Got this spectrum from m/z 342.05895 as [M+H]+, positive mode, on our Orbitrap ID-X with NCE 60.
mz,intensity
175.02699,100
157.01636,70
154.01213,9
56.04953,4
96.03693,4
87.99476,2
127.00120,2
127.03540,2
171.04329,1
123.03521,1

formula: C13H13ClFN5OS
smiles: Cc1c(Cl)c(C(=O)NNC(=S)Nc2ccc(F)cc2)nn1C
